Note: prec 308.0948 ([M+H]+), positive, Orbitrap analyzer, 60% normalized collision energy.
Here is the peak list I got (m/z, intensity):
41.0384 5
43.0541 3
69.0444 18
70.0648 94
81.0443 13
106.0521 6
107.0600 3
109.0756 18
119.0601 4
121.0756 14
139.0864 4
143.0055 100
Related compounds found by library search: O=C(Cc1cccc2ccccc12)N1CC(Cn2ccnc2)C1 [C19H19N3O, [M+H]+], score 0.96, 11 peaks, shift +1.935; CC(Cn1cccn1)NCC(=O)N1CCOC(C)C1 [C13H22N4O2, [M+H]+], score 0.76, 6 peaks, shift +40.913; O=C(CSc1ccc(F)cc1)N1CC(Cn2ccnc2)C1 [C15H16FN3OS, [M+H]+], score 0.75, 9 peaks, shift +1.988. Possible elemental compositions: C10H20F3NO2S2 (-4.0 ppm), C8H14FN7O3S (+4.0 ppm), C15H15ClFN3O (-4.1 ppm), C8H14F5N5S (-4.8 ppm); 25 CHNOPSFCl formulas within 5 ppm. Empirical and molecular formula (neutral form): C15H15ClFN3O. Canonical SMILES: O=C(Cc1c(F)cccc1Cl)N1CC(Cn2ccnc2)C1. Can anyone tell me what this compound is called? 2-(2-chloro-6-fluorophenyl)-1-{3-[(1H-imidazol-1-yl)methyl]azetidin-1-yl}ethan-1-one.
